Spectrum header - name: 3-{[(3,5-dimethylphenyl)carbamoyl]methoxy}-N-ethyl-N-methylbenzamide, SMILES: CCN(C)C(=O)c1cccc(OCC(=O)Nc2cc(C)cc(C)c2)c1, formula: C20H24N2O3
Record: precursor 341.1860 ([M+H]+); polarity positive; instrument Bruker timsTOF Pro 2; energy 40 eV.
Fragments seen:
[105.034, 20] = C7H5O+;[107.050, 19] = C7H7O+;[121.029, 100] = C7H5O2+;[134.097, 39] = C9H12N+;[164.071, 20] = C9H10NO2+;[164.107, 20] = C10H14NO+;[180.103, 34] = C10H14NO2+;[282.113, 37] = C17H16NO3+
